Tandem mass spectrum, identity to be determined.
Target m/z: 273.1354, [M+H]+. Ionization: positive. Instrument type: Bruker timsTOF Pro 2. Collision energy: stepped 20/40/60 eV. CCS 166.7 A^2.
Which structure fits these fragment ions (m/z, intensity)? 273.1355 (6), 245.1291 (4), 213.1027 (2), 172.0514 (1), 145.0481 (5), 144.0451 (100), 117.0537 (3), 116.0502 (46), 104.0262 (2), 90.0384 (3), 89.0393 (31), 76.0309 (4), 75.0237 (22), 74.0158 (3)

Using [M+H]+, the arithmetic 273.1354 - 1.0073 gives 272.1281 Da for M.
The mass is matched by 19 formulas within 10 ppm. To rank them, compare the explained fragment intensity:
C14H16N4O2 +2.9 ppm, 96%
C9H17ClN8 +6.1 ppm, 74%
C6H18ClFN8O +1.9 ppm, 64%
On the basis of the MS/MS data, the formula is C14H16N4O2 (+2.9 ppm; 9 rings and double bonds).
Key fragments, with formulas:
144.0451 C9H6NO+, loss of C5H11N3O
116.0502 C8H6N+, loss of C6H11N3O2
89.0393 C7H5+, loss of C7H12N4O2
75.0237 C6H3+, loss of C8H14N4O2
74.0158 C6H2+, loss of C8H15N4O2
Likely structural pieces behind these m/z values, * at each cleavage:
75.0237 *c1cccc(*)c1
74.0158 *c1cccc(*)c1
The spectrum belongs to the C14H16N4O2 compound COC1CCN(C(=O)c2cccc(-n3ccnn3)c2)C1.
